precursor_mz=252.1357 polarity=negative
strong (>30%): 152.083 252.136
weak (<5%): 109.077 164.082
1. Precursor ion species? [M-H]-
2. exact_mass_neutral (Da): 253.1426
3. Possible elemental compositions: C12H19N3O3 (+1.3 ppm), C10H21F2N3S (+2.2 ppm), C9H20FN3O4 (-3.2 ppm), C12H22ClF2N (+8.3 ppm), C10H16FN7 (-8.5 ppm); 9 CHNOPSFCl formulas within 10 ppm
4. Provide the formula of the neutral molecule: C12H19N3O3
5. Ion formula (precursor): C12H18N3O3-
6. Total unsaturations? 5
7. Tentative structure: CC(C)c1cc(C(=O)NCC(C)(C)C(=O)O)n[nH]1
8. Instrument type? Bruker timsTOF Pro 2
9. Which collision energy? stepped 20/40/60 eV
10. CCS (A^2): 165.4
